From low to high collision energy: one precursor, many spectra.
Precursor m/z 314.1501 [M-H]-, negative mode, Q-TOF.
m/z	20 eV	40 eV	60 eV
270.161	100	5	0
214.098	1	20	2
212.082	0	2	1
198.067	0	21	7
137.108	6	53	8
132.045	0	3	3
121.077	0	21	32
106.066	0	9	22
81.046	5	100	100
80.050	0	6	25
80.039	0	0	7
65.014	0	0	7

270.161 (C16H20N3O-) is most intense at low collision energy but is overtaken by 81.046 (C4H5N2-) at high collision energy.
Question: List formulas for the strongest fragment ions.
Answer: 270.161 C16H20N3O-; 214.098 C12H12N3O-; 198.067 C11H8N3O-; 137.108 C8H13N2-; 121.077 C7H9N2-; 106.066 C7H8N-; 81.046 C4H5N2-
Question: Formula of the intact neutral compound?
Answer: C17H21N3O3
Question: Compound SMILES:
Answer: Cc1c(C(=O)Nc2ccccc2CC(=O)O)cnn1C(C)(C)C
